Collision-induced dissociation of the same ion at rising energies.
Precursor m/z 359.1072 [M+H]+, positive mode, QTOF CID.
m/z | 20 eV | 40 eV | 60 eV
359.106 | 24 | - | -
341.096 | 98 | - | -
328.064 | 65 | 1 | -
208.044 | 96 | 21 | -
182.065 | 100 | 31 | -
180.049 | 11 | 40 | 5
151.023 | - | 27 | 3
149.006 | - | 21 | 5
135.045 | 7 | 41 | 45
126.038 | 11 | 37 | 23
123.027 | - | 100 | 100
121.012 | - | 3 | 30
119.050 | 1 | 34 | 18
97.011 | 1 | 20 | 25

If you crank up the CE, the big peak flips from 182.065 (C9H12NOS+) to 123.027 (C7H7S+).
Question: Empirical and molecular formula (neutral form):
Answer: C18H18N2O4S
Question: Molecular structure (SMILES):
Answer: CN1C(=O)CC(C(=O)NCc2cccc(C(=O)O)c2)C1c1cccs1
